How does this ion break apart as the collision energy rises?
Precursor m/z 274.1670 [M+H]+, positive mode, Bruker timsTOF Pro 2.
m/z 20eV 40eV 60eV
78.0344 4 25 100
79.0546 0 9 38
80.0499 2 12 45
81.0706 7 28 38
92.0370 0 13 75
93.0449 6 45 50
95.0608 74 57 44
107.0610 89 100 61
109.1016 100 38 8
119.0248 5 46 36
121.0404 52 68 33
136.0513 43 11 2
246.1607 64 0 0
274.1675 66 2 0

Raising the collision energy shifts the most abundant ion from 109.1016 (C8H13+) to 78.0344 (C5H4N+).
1. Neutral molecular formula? C14H19N5O
2. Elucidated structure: CC1(C)CCC(NC(=O)c2ccc3nnnn3c2)CC1
